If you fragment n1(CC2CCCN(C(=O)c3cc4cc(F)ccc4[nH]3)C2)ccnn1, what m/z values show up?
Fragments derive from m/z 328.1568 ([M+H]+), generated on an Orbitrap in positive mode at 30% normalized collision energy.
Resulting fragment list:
mz,intensity,formula
44.050,3,C2H6N+
84.081,4,C5H10N+
96.081,5,C6H10N+
98.096,23,C6H12N+
124.076,4,C7H10NO+
148.056,42,
162.035,100,C9H5FNO+
167.129,56,C8H15N4+
176.051,3,C10H7FNO+
193.109,18,C9H13N4O+
203.062,5,C11H8FN2O+
259.124,20,C15H16FN2O+
